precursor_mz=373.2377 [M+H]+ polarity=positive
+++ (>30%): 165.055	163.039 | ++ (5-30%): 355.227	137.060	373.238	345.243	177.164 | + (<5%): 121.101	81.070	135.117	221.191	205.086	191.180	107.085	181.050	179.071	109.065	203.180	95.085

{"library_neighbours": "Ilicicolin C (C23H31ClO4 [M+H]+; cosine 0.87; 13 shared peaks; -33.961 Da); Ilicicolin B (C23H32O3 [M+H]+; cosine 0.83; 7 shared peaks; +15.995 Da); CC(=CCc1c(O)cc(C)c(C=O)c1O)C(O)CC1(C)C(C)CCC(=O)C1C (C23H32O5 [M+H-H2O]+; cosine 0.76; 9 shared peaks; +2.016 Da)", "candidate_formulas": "C23H32O4 (+1.0 ppm), C16H29F5N4 (-2.2 ppm), C21H37FS2 (-4.4 ppm); 19 CHNOPSFCl formulas within 5 ppm", "formula": "C23H32O4", "neutral_losses": "H2O (water) to 355.227, CO (carbon monoxide) to 345.243", "class": "Organic oxygen compounds > Organooxygen compounds > Carbonyl compounds", "groups": "ketone; aldehyde; phenol; benzene ring", "name": "LL-Z1272.Episilon", "smiles": "CC(=CCc1c(O)cc(C)c(C=O)c1O)CCC1(C)C(C)CCC(=O)C1C", "instrument": "Orbitrap ID-X", "collision_energy": "merged NCE 20/30/60"}
